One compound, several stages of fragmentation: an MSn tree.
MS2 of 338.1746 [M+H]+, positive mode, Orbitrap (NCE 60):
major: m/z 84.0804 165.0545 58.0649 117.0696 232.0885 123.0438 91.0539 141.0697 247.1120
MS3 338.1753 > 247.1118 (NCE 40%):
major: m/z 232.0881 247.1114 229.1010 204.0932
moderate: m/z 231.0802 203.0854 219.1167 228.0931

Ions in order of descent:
C21H24NO3+ -(C3H9NO2)-> C18H15O+
FORMULA: C21H23NO3
NAME: Olopatadine
SMILES: CN(C)CCC=C1c2ccccc2COc2ccc(CC(=O)O)cc21
